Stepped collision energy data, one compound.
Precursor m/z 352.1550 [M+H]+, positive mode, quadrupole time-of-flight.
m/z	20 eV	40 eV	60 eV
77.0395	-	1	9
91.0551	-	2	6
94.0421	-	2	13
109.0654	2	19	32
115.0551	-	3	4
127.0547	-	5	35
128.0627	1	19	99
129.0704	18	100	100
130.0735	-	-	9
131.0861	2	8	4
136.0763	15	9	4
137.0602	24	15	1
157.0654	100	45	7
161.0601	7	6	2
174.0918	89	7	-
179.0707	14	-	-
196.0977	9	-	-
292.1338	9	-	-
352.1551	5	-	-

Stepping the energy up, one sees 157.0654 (C11H9O+) lose its lead to 129.0704 (C10H9+).
Label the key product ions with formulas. 179.0707 C10H11O3+; 174.0918 C11H12NO+; 157.0654 C11H9O+; 137.0602 C8H9O2+; 136.0763 C8H10NO+; 129.0704 C10H9+; 128.0627 C10H8+; 127.0547 C10H7+
What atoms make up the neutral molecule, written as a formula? C21H21NO4
In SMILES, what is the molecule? COc1cccc(C(CC(=O)O)NC(=O)C2C3Cc4ccccc4C32)c1
Identity: 3-({1H,1aH,6H,6aH-cyclopropa[a]inden-1-yl}formamido)-3-(3-methoxyphenyl)propanoic acid
